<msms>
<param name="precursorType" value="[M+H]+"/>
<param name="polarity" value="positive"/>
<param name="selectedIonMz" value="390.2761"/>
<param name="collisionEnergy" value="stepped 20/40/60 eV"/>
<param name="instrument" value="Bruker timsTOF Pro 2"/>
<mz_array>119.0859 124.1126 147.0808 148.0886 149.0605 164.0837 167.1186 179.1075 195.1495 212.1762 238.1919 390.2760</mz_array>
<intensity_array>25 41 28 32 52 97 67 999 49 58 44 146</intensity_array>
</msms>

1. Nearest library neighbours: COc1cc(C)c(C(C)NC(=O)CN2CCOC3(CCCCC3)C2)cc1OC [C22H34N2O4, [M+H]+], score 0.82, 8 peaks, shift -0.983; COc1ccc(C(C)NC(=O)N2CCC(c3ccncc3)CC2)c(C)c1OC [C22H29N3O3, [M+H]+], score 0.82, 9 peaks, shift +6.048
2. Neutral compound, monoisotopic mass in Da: 389.2678
3. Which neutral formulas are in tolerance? C22H35N3O3 (+2.5 ppm), C19H37ClFN5 (-8.6 ppm), C14H34F3N7O2 (-9.7 ppm); 22 CHNOPSFCl formulas within 10 ppm
4. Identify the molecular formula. C22H35N3O3
5. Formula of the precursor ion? C22H36N3O3+
6. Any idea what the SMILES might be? c1cc(OC)c(OC)c(C)c1C(C)NC(=O)N1CCC(N2CCCCC2)CC1
7. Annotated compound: N-[1-(3,4-dimethoxy-2-methylphenyl)ethyl]-[1,4'-bipiperidine]-1'-carboxamide
